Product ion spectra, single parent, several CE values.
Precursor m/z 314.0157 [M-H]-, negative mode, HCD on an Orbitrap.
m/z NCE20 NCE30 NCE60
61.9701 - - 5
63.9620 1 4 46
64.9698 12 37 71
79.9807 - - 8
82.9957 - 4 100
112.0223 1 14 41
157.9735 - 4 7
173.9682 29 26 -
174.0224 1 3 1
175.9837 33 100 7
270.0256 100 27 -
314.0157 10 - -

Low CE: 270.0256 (C11H12NO3S2-) most intense. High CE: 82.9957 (C4H3S-) most intense.
Which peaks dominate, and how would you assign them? 270.0256 C11H12NO3S2-; 175.9837 C5H6NO2S2-; 173.9682 C5H4NO2S2-; 112.0223 C5H6NS-; 82.9957 C4H3S-; 64.9698 HO2S-; 63.9620 O2S-. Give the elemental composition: C12H13NO5S2. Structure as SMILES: Cc1oc(C)c(S(=O)(=O)NCc2ccsc2)c1C(=O)O.
